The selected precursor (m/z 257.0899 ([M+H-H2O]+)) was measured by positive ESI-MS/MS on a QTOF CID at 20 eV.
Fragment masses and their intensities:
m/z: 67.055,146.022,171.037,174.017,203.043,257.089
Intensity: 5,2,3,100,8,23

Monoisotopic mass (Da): 274.0929. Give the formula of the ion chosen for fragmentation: C12H12F3N2O+. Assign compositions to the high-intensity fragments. 203.043 C8H6F3N2O+; 174.017 C7H3F3NO+; 67.055 C5H7+. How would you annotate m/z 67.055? C5H7+. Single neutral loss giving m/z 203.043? C4H6. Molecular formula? C12H13F3N2O2. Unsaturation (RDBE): 6. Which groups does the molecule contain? amide; alcohol; pyridine; trifluoromethyl. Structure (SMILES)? C1CC1C(O)CNC(=O)c1cccnc1C(F)(F)F.
